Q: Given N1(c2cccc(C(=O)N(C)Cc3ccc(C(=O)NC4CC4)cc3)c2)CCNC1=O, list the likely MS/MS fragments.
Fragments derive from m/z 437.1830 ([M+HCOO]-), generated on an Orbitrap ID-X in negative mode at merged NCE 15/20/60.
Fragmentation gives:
moderate (5-30%) at m/z 41.9981.
major (30-100%) at m/z 44.9977 391.1777.
